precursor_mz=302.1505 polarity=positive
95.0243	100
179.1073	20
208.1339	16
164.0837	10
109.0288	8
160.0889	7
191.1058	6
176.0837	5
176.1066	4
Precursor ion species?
[M+H]+
What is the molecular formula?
C16H19N3O3
Which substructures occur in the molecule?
amide; methoxy; benzene ring; pyrazole
Compound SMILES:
COc1cc2c(cc1OC)CCN(C(=O)c1cc[nH]n1)CC2
MS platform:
Bruker timsTOF Pro 2
CE:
40 eV
Collision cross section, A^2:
169.5
